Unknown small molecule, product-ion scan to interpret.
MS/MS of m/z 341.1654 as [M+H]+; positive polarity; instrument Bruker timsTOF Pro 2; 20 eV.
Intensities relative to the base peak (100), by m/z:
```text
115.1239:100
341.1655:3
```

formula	C15H24N4O3S
smiles	CCN1CCN(C(=O)NCc2ccc(CS(N)(=O)=O)cc2)CC1
